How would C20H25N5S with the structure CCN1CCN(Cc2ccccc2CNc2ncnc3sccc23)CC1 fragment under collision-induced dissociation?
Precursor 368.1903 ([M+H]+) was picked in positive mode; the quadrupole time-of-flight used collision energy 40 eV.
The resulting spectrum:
tall [over 30%]: [254.076]
medium [5 to 30%]: [103.054 / 105.070 / 120.081 / 135.002 / 146.097 / 217.171 / 252.060]
